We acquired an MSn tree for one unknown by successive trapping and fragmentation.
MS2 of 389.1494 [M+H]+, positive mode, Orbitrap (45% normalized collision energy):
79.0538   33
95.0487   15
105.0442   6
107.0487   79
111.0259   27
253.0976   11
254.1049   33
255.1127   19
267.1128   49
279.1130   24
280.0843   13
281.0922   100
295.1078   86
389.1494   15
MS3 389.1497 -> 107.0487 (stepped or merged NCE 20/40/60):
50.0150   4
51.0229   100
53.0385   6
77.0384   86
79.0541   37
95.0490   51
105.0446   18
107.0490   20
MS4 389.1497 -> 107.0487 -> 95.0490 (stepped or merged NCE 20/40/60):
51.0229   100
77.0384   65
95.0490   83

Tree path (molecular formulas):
C23H21N2O4+ -(C16H14N2O3)-> C7H7O+ -(C)-> C6H7O+
Q: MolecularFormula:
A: C23H20N2O4
Q: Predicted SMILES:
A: COc1ccc2oc(-c3cccc(NC(=O)COc4ccccc4)c3C)nc2c1
